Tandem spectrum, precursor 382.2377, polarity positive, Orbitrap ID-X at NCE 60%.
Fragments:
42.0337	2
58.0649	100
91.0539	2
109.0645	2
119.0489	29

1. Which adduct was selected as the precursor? [M+H]+
2. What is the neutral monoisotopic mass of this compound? 381.2304
3. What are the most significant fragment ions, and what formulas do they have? 119.0489 C8H7O+; 58.0649 C3H8N+
4. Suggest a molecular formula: C24H31NO3
5. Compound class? Phenylpropanoids and polyketides > Depsides and depsidones
6. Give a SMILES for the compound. c1(C(=O)Oc2ccc(C(CN(C)C)C3(O)CCCCC3)cc2)ccc(C)cc1
7. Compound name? Ansofaxine
